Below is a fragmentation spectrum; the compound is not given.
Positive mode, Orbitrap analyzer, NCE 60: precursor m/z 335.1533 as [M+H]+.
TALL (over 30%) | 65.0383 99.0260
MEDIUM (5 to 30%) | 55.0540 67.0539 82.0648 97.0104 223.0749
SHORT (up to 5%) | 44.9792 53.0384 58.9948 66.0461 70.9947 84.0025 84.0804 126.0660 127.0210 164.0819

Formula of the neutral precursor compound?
C16H22N4O2S
What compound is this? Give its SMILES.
O=C(N1CCC(n2nc(C3CC3)[nH]c2=O)CC1)C12CSC(C1)C2
